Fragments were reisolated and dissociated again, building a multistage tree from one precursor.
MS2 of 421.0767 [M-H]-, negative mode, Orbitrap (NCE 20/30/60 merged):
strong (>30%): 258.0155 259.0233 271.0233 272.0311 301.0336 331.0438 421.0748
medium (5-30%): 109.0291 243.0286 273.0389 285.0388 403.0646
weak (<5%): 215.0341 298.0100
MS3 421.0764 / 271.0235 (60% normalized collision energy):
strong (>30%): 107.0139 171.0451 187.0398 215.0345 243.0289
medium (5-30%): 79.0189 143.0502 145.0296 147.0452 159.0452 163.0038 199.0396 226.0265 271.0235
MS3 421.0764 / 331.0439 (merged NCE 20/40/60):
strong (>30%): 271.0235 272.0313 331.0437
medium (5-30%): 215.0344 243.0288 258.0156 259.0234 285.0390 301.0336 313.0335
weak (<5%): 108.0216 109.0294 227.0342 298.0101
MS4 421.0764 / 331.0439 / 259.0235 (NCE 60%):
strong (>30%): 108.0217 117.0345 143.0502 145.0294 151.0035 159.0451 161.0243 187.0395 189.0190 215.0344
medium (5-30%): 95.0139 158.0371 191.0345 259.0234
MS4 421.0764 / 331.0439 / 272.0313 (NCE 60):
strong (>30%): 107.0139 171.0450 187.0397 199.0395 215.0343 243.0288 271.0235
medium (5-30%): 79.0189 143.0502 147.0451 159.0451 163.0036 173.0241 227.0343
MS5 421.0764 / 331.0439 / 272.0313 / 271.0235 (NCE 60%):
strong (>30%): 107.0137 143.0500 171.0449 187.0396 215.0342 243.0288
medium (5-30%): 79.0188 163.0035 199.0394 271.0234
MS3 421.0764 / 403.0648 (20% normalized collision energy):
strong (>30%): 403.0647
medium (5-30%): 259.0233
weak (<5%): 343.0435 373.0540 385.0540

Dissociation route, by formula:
C19H17O11-, minus C5H10O5 gives C14H7O6-
C19H17O11-, minus C3H6O3 gives C16H11O8-, minus C3H4O2 gives C13H7O6-
C19H17O11-, minus C3H6O3 gives C16H11O8-, minus C2H3O2 gives C14H8O6-, minus H gives C14H7O6-
C19H17O11-, minus H2O gives C19H15O10-
1. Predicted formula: C19H18O11
2. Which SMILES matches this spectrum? c12cc(O)c(O)cc1oc1cc(O)c(C3OC(CO)C(O)C(O)C3O)c(O)c1c2=O
3. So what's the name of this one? Mangiferin
4. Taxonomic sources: Mangifera indica, Salacia reticulata, Hypericum sampsonii and 95 more
